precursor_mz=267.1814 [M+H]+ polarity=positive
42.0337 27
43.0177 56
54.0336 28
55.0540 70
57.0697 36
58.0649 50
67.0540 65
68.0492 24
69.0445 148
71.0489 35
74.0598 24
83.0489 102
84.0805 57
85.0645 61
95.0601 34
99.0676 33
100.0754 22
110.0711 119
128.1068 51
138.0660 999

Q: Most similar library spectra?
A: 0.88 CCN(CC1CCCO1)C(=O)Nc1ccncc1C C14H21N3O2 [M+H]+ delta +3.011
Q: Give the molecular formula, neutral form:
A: C13H22N4O2
Q: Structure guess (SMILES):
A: CCN(CC1CCCO1)C(=O)Nc1cc(C)nn1C
Q: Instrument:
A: Orbitrap ID-X
Q: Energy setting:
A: NCE 60%
